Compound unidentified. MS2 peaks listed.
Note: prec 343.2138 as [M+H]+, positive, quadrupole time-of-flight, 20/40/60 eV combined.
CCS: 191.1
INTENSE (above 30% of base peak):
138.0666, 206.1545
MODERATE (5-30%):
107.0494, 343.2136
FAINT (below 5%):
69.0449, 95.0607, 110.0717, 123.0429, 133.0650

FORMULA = C19H26N4O2
SMILES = Cc1cc(NC(=O)N2CCC(CCc3ccc(O)cc3)CC2)n(C)n1
